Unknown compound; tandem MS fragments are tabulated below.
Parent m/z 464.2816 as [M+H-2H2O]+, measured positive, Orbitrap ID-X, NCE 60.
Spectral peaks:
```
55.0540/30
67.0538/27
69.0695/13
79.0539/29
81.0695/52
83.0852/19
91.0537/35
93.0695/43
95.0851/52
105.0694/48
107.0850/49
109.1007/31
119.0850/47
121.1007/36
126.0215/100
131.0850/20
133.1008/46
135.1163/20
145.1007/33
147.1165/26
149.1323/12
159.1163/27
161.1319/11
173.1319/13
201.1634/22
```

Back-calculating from [M+H-2H2O]+, 464.2816 + 35.0139 yields a neutral mass of 499.2955 Da.
Mass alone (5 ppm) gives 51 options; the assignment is C26H45NO6S, error -2.6 ppm, RDBE 5.
Main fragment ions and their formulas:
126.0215 C2H8NO3S+, loss of C24H34O
107.0850 C8H11+, loss of C18H31NO4S
105.0694 C8H9+, loss of C18H33NO4S
95.0851 C7H11+, loss of C19H31NO4S
81.0695 C6H9+, loss of C20H33NO4S
Spectrum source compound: CC(CCC(=O)NCCS(=O)(=O)O)C1CCC2C3C(O)CC4CC(O)CCC4(C)C3CCC12C, C26H45NO6S.
Isomers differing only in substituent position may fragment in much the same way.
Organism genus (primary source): Homo
